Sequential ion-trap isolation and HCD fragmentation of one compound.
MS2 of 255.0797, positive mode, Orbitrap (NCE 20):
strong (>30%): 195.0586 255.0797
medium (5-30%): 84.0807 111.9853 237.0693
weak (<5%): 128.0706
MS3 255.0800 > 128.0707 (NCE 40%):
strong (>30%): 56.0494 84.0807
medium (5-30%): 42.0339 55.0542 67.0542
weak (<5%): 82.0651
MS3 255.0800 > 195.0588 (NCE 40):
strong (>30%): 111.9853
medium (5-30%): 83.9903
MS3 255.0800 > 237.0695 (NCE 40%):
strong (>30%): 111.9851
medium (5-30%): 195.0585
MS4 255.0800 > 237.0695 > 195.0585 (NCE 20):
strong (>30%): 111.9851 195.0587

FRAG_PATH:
C11H15N2O3S+ -(C5H5NOS)-> C6H10NO2+
C11H15N2O3S+ -(C2H4O2)-> C9H11N2OS+
C11H15N2O3S+ -(H2O)-> C11H13N2O2S+ -(C2H2O)-> C9H11N2OS+
So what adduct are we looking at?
[M+H]+
Suggest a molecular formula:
C11H14N2O3S
Give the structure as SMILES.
C1CCC(CC(=O)O)N(C(=O)c2cncs2)C1
